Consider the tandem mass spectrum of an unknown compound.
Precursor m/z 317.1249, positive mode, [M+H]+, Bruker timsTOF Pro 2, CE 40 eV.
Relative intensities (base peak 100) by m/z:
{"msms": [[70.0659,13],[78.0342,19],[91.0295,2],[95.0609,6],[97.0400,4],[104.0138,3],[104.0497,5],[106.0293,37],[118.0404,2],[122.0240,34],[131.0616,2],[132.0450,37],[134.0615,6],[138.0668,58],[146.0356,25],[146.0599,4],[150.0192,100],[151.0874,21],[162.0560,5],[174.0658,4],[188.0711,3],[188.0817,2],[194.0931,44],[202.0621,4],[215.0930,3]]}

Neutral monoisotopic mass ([M+H]+): 317.1249 - 1.0073 = 316.1176 Da
Mass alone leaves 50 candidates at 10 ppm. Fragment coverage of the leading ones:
C15H16N4O4 +1.5 ppm, 100%
C13H21N2O5P -3.7 ppm, 99%
C9H17N8O3P +4.7 ppm, 100%
C13H13FN8O -6.4 ppm, 99%
Fragment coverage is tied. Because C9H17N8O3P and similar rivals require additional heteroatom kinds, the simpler C15H16N4O4 is chosen (+1.5 ppm; RDBE 10).
Reading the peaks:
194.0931 C9H12N3O2+, loss of C6H5NO2
151.0874 C8H11N2O+, loss of C7H6N2O3
150.0192 C7H4NO3+, loss of C8H13N3O
146.0356 C7H4N3O+, loss of C8H13NO3
138.0668 C6H8N3O+, loss of C9H9NO3
132.0450 C8H6NO+, loss of C7H11N3O3
122.0240 C6H4NO2+, loss of C9H13N3O2
106.0293 C6H4NO+, loss of C9H13N3O3
78.0342 C5H4N+, loss of C10H13N3O4
Fragments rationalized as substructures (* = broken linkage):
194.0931 *C(=O)N1CCCC1c1noc(CC)n1
151.0874 *CCCC(*)c1noc(CC)n1
150.0192 *C(=O)c1ccc(C(=O)O)nc1
138.0668 *c1nc(C2CCCN2*)no1
What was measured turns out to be C(=O)(c1ccc(C(=O)O)nc1)N1CCCC1c1noc(CC)n1, i.e. C15H16N4O4.
A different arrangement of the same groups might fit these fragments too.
